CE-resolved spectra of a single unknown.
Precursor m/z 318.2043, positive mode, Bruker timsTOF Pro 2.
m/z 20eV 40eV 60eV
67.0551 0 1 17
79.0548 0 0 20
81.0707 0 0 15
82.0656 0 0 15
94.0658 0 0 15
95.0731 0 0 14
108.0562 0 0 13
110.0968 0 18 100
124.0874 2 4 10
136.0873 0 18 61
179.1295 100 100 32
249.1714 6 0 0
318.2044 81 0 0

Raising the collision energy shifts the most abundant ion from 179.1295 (C9H15N4+) to 110.0968 (C7H12N+).
Which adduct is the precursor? [M+H]+
Which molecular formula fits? C15H23N7O
Predicted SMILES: Cc1cc(NC(=O)CN2CCCC(Cn3cncn3)C2)n(C)n1
